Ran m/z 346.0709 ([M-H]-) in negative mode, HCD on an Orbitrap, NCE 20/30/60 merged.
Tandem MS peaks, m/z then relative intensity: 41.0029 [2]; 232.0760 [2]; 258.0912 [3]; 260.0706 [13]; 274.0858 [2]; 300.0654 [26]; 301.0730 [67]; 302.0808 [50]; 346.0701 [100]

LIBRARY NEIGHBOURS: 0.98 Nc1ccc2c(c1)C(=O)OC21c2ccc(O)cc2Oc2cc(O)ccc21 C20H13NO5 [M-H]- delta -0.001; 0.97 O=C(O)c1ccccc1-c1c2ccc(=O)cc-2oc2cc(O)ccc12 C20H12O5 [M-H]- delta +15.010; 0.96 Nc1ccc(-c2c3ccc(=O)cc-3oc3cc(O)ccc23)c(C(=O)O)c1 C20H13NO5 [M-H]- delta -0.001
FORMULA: C20H13NO5
RDBE: 15
SMILES: Nc1ccc2c(c1)C1(OC2=O)c2ccc(O)cc2Oc2cc(O)ccc21
NAME: 6-Aminofluorescein
